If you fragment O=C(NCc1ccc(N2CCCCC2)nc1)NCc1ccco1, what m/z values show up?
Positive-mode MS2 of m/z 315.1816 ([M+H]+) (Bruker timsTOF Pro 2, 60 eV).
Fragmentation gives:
strong (30-100%): 162.067; 188.082; 216.114
medium (5-30%): 107.061; 119.061; 120.068; 131.061; 133.040; 133.076; 150.067; 175.123; 218.129
